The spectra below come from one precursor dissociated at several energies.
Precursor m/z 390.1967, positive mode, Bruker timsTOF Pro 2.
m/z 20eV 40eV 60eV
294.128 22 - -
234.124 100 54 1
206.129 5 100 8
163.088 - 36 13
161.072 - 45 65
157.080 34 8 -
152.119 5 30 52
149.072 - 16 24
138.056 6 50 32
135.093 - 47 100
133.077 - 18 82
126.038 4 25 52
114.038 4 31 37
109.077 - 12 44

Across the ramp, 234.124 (C12H16N3O2+) is the base peak at the low end and 135.093 (C8H11N2+) at the high end.
1. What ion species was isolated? [M+H]+
2. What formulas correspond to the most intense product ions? 294.128 C14H20N3O2S+; 234.124 C12H16N3O2+; 206.129 C11H16N3O+; 163.088 C9H11N2O+; 161.072 C9H9N2O+; 157.080 C7H13N2S+; 152.119 C8H14N3+; 149.072 C8H9N2O+
3. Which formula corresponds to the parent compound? C19H27N5O2S
4. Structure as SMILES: CCN1C(=O)CC(C(=O)N(C)CCc2ncc(C)s2)C1c1cnn(C)c1C
